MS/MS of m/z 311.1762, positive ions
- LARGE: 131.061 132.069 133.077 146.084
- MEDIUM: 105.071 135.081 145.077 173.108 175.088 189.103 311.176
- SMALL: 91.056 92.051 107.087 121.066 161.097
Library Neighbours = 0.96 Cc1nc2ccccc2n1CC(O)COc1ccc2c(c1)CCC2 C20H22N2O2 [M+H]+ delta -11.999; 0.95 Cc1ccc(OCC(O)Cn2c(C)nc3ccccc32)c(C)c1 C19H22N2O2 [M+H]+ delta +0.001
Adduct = [M+H]+
Formula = C19H22N2O2
Fragments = 173.108 C11H13N2+; 146.084 C9H10N2+; 133.077 C8H9N2+; 132.069 C8H8N2+; 131.061 C8H7N2+
Rdbe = 10
Smiles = Cc1ccc(OCC(O)Cn2c(C)nc3ccccc32)cc1C
Name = 1-(3,4-dimethylphenoxy)-3-(2-methyl-1H-1,3-benzodiazol-1-yl)propan-2-ol
Instrument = Bruker timsTOF Pro 2
Collision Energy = 40 eV
Ccs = 178.6
